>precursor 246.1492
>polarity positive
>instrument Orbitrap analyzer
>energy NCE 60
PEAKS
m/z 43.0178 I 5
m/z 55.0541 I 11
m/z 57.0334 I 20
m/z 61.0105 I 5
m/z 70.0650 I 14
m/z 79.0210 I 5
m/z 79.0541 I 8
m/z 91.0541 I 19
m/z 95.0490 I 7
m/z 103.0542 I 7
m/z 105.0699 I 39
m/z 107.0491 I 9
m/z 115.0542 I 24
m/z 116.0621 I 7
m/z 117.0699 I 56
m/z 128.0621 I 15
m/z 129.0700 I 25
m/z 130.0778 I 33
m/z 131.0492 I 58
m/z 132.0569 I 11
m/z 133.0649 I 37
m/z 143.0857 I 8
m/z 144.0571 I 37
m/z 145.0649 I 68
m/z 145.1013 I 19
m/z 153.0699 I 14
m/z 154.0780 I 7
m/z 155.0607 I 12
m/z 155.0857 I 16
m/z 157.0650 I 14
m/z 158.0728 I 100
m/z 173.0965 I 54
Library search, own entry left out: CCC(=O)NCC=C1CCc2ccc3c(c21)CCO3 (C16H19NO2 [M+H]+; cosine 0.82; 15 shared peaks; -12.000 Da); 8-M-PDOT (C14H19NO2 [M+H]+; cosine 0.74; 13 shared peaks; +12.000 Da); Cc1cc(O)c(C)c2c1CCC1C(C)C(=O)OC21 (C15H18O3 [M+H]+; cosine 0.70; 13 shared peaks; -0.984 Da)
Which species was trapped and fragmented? [M+H]+
Determine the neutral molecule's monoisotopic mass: 245.1416
Candidate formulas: C8H19N7S (-1.4 ppm), C15H19NO2 (+1.4 ppm), C12H20FNO3 (-3.3 ppm), C10H20ClN5 (+4.9 ppm)
Chemical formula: C15H19NO2
Q: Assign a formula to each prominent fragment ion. 173.0965 C12H13O+; 158.0728 C11H10O+; 145.0649 C10H9O+; 144.0571 C10H8O+; 133.0649 C9H9O+; 131.0492 C9H7O+; 117.0699 C9H9+; 105.0699 C8H9+
What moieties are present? amide; benzene ring
Proper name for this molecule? Tasimelteon
Annotation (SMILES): CCC(=O)NCC1CC1c1cccc2c1CCO2
